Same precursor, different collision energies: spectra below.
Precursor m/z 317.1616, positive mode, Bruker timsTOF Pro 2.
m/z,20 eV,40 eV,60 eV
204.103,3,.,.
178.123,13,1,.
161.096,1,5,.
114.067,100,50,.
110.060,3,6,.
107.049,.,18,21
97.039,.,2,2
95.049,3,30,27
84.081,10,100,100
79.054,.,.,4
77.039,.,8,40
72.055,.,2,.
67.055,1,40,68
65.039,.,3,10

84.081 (C5H10N+) becomes the base peak at high energy, while 114.067 (C4H8N3O+) holds that role at low energy.
Adduct	[M+H]+
Formula	C16H20N4O3
Smiles	Cc1nc(CNC(=O)NC2CCCC2Oc2ccccc2)no1
Name	3-[(5-methyl-1,2,4-oxadiazol-3-yl)methyl]-1-(2-phenoxycyclopentyl)urea
